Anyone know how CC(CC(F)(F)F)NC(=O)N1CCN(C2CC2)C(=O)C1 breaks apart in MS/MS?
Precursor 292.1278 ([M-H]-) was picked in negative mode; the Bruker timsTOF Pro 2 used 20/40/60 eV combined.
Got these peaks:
++ (5-30%) at m/z 208.1094, 82.0302, 209.0542.
+++ (30-100%) at m/z 139.0872, 292.1288.
Ion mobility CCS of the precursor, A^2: 165.7
